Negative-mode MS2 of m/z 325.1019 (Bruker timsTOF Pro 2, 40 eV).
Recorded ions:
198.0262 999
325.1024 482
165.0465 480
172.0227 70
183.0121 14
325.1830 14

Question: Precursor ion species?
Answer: [M-H]-
Question: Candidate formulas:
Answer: C18H18N2O2S (+0.9 ppm), C16H23O3PS (-4.2 ppm), C12H21Cl2FN4O (+4.7 ppm); 63 CHNOPSFCl formulas within 10 ppm
Question: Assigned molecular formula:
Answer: C18H18N2O2S
Question: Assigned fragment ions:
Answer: 198.0262 C11H6N2S-, 172.0227 C10H6NS-
Question: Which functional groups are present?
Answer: amide, nitrile, benzene ring, thiophene
Question: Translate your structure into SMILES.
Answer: CC1CC(C)C(C(=O)Nc2sc(-c3ccccc3)cc2C#N)O1
